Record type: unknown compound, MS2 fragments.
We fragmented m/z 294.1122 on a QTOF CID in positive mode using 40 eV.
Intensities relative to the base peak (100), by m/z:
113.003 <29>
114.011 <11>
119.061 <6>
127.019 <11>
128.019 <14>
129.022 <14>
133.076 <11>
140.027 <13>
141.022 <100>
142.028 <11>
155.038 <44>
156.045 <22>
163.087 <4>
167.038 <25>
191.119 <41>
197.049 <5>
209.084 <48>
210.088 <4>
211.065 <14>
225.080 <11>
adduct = [M+H]+
neutral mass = 293.1043
precursor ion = C13H17ClN5O+
fragments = 211.065 C10H12ClN2O+; 209.084 C11H14ClN2+; 191.119 C11H15N2O+; 167.038 C8H8ClN2+; 156.045 C10H6NO+; 155.038 C7H8ClN2+; 141.022 C6H6ClN2+; 129.022 C5H6ClN2+
formula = C13H16ClN5O
rdbe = 8
groups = alcohol, aniline nitrogen, pyridine, piperidine, aryl chloride
smiles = OC1(Cn2ccnn2)CCCN(c2ccncc2Cl)C1
